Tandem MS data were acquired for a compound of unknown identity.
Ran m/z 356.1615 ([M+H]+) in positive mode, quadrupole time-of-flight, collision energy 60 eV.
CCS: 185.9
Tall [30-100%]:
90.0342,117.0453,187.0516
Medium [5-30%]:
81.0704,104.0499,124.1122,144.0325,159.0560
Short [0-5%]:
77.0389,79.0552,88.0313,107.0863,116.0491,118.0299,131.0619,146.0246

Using [M+H]+, the arithmetic 356.1615 - 1.0073 gives 355.1542 Da for M.
Formula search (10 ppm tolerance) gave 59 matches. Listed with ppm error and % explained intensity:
C16H22FN3O5 -0.4 ppm, 78%
C12H21N9O2S +0.9 ppm, 99%
C19H21N3O4 +2.9 ppm, 99%
C13H22N7O3P +5.8 ppm, 99%
C19H22ClN5 -6.1 ppm, 78%
Tied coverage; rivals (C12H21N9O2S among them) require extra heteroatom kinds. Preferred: C19H21N3O4, +2.9 ppm, RDBE 11.
Key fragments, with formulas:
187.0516 C10H7N2O2+, loss of C9H15NO2
159.0560 C9H7N2O+, loss of C10H15NO3
144.0325 C8H4N2O+, loss of C11H18NO3
131.0619 C8H7N2+, loss of C11H15NO4
124.1122 C8H14N+, loss of C11H8N2O4
117.0453 C7H5N2+, loss of C12H17NO4
104.0499 C7H6N+, loss of C12H16N2O4
90.0342 C6H4N+, loss of C13H18N2O4
81.0704 C6H9+, loss of C13H13N3O4
Compound: Cc1nc(-c2cccc(C(=O)N3C(C(=O)O)CC4CCCCC43)c2)no1; Formula: C19H21N3O4
